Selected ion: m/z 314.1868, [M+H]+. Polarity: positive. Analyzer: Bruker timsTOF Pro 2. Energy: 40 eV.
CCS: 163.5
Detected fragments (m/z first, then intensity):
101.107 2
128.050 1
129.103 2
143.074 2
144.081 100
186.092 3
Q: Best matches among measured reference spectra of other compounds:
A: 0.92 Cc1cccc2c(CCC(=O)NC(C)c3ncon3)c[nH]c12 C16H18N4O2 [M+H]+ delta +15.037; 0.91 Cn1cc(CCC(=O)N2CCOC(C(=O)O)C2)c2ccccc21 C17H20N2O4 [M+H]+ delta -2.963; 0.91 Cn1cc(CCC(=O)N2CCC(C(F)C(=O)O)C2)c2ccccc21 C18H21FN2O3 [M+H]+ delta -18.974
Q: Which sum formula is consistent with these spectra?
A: C18H23N3O2
Q: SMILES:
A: CN1CCCN(C(=O)CCc2cn(C)c3ccccc23)CC1=O
